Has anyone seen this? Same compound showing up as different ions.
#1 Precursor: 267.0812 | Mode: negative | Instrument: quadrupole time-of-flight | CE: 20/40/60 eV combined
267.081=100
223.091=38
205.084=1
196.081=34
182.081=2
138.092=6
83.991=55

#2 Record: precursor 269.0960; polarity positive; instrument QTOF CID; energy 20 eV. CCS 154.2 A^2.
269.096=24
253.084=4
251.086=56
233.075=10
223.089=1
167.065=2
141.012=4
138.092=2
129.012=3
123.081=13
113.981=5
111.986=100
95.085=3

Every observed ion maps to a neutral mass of 268.0885 from 267.0812 as [M-H]-; 268.0887 from 269.0960 as [M+H]+.
Formula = C12H16N2O3S
Fragments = from the [M-H]- precursor, 223.091 C11H15N2OS-, 138.092 C8H12NO-, 83.991 C3H2NS-
Smiles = c1scnc1C(=O)N1CCCCC1CCC(=O)O
